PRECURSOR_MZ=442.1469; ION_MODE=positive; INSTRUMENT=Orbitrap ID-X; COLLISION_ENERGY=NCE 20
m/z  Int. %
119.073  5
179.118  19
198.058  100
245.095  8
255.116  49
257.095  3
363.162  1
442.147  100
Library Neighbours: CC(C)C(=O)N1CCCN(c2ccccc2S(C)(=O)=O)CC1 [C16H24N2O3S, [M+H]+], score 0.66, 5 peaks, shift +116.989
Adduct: [M+H]+
Neutral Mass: 441.1392
Formula: C19H27N3O5S2
Fragments: 255.116 C12H19N2O2S+; 245.095 C10H17N2O3S+; 198.058 C9H12NO2S+; 179.118 C10H15N2O+; 119.073 C8H9N+
Smiles: CN(CCOc1ccc(NS(C)(=O)=O)cc1)CCc1ccc(NS(C)(=O)=O)cc1
Name: Dofetilide
